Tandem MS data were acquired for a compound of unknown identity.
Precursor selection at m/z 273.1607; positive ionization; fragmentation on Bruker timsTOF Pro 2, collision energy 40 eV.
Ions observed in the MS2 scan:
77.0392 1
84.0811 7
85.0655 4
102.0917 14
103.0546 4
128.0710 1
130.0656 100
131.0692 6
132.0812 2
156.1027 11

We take [M+H]+, so the intact neutral weighs 273.1607 - 1.0073 = 272.1534 Da.
We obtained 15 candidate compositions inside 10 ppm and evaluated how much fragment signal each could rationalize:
C13H21FN2O3 -0.7 ppm, 26%
C7H22FN6O2P +3.1 ppm, 92%
C16H20N2O2 +3.5 ppm, 96%
C13H24N2O2S -8.9 ppm, 26%
Looks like C16H20N2O2 is the answer: fragments fit, +3.5 ppm, RDBE 8.
Major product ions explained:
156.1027 C8H14NO2+, loss of C8H7N
130.0656 C9H8N+, loss of C7H13NO2
102.0917 C5H12NO+, loss of C11H9NO
85.0655 C5H9O+, loss of C11H12N2O
84.0811 C5H10N+, loss of C11H11NO2
Product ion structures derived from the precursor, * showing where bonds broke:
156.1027 *CCC(=O)N1CCCC1CO
130.0656 *Cn1ccc2ccccc21
102.0917 *N1CCCC1CO
85.0655 *CCCC(*)CO
Taken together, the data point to O=C(CCn1ccc2ccccc21)N1CCCC1CO (C16H20N2O2).
